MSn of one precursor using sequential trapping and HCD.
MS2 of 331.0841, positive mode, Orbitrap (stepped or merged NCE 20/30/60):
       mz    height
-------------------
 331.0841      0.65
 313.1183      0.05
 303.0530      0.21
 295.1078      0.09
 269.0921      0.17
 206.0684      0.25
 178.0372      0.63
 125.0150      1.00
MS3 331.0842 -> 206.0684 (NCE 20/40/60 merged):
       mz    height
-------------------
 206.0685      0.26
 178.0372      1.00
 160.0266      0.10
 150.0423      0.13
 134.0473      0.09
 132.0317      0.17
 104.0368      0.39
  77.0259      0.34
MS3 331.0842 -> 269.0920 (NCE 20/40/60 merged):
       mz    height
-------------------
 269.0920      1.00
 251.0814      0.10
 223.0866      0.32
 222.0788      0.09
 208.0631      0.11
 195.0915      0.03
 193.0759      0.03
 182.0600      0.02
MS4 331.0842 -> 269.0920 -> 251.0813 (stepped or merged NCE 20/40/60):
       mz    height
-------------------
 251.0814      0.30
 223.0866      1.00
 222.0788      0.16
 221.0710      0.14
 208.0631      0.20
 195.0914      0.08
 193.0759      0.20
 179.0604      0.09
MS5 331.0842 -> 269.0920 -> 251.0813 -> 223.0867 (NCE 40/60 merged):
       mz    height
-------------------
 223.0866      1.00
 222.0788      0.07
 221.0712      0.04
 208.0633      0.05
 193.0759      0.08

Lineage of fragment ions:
C17H16ClN2O3+ -(C7H6Cl)-> C10H10N2O3+
C17H16ClN2O3+ -(C2H3Cl)-> C15H13N2O3+ -(H2O)-> C15H11N2O2+ -(CO)-> C14H11N2O+
{"adduct": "[M+H]+", "formula": "C17H15ClN2O3", "smiles": "CCOC(=O)c1cn2cccc(OCc3ccc(Cl)cc3)c2n1", "name": "ethyl 8-[(4-chlorobenzyl)oxy]imidazo[1,2-a]pyridine-2-carboxylate"}
